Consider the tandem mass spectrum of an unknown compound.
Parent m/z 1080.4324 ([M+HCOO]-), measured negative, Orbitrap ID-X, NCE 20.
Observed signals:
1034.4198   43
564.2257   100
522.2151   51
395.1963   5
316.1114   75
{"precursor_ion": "C56H67ClN7O11S-", "formula": "C55H66ClN7O9S", "rdbe": "26", "name": "MZP-54", "smiles": "CC(=O)N1c2ccc(-c3ccc(C(=O)NCCOCCOCCOCC(=O)NC(C(=O)N4CC(O)CC4C(=O)NCc4ccc(-c5scnc5C)cc4)C(C)(C)C)cc3)cc2C(Nc2ccc(Cl)cc2)CC1C"}
